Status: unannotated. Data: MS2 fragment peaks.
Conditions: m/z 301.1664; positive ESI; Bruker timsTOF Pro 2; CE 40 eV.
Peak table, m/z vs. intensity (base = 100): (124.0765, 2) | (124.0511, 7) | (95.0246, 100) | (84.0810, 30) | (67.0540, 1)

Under [M+H]+, neutral M equals 301.1664 - 1.0073 = 300.1591 Da.
Of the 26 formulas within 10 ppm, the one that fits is C16H20N4O2 (+1.7 ppm, RDBE 9).
Reading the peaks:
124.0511 C5H6N3O+, loss of C11H15NO
95.0246 C4H3N2O+, loss of C12H18N2O
84.0810 C5H10N+, loss of C11H11N3O2; tetrahydropyridinium (piperidine type)
Which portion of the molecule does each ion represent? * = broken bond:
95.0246 *C(=O)c1cc[nH]n1
84.0810 *C1CCN(*)CC1
The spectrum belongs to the C16H20N4O2 compound COc1cccc(NC2CCN(C(=O)c3cc[nH]n3)CC2)c1.
